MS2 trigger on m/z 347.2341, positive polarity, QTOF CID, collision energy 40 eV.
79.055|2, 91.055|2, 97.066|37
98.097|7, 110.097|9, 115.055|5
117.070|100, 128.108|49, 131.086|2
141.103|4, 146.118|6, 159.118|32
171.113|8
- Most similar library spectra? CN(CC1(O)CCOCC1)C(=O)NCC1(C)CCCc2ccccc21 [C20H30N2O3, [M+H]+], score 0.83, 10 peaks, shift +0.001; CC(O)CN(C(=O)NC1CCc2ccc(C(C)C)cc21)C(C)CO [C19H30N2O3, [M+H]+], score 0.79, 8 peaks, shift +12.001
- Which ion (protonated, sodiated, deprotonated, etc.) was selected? [M+H]+
- Elemental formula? C20H30N2O3
- Assign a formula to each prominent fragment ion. 171.113 C8H15N2O2+; 159.118 C12H15+; 146.118 C7H16NO2+; 128.108 C7H14NO+; 117.070 C9H9+; 110.097 C7H12N+; 98.097 C6H12N+; 97.066 C6H9O+
- What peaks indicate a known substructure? 91.055 = benzyl/tropylium
- Proposed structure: CN(CC1(O)CCOCC1)C(=O)NC1c2ccccc2CCCC1C
